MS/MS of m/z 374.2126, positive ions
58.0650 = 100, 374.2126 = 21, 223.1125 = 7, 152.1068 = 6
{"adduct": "[M+H]+", "formula": "C25H27NO2", "class": "Phenylpropanoids and polyketides > Stilbenes", "np_class": "Shikimates and Phenylpropanoids; Flavonoids", "smiles": "CCC(=C(c1ccc(O)cc1)c1ccc(OCCNC)cc1)c1ccccc1", "name": "Endoxifen", "reported_from": "Homo sapiens", "instrument": "Orbitrap ID-X", "collision_energy": "NCE 20%"}
